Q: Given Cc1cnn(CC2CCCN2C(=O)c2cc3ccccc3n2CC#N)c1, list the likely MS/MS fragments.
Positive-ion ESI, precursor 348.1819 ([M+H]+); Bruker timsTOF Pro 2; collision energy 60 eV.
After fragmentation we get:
- tall (over 30%): 143.037 144.045 183.056
- medium (5 to 30%): 89.039 115.042 116.050 128.050 130.066 155.061 169.077 171.056
- short (up to 5%): 170.084
CCS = 183.4
